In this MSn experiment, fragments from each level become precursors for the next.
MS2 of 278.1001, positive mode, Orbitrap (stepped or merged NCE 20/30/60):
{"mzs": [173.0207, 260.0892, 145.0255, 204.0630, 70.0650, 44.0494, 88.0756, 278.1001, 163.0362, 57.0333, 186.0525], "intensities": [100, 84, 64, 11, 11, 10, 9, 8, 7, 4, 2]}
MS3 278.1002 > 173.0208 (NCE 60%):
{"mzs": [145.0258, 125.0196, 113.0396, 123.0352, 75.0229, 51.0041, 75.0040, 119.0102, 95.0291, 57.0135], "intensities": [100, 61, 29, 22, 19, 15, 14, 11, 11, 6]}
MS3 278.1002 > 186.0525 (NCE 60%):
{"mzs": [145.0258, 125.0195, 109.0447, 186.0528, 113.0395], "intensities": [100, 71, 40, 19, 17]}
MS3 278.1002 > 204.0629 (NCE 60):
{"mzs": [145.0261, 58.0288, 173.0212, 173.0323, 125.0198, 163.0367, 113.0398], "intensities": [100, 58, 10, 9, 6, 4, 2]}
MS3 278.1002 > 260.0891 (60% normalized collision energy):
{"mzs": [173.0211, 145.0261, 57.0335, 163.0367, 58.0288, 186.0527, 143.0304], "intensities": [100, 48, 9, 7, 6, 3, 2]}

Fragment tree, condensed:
C12H15F3NO3+ -(C4H11NO2)-> C8H4F3O+
C12H15F3NO3+ -(C3H8O3)-> C9H7F3N+
C12H15F3NO3+ -(C3H6O2)-> C9H9F3NO+
C12H15F3NO3+ -(H2O)-> C12H13F3NO2+
Question: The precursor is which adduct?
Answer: [M+H]+
Question: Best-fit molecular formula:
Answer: C12H14F3NO3
Question: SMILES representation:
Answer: c1(C(F)F)ccc(C(=O)N(C)CC(O)CO)cc1F
